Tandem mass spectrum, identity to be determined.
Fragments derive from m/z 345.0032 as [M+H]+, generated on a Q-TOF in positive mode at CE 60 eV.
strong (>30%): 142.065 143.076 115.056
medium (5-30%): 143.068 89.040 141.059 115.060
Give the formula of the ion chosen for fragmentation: C11H14BrN4O2S+
Elemental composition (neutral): C11H13BrN4O2S
Inferred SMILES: Cc1cc(Br)ccc1-n1cc(CNS(C)(=O)=O)nn1
